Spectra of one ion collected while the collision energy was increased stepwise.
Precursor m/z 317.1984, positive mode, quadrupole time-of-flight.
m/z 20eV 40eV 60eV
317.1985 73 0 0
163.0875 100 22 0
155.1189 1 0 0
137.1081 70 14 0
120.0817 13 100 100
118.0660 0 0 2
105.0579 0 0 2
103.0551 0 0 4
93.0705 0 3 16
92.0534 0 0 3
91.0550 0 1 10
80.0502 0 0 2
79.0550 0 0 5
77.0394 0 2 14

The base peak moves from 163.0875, C9H11N2O+, at the lowest energy to 120.0817, C8H10N+, at the highest.
Question: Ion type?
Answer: [M+H]+
Question: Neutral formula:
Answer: C17H24N4O2
Question: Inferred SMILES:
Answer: N1(C2CC2)CC(CNC(=O)NCc2ccc(C)c(C)n2)CC1=O
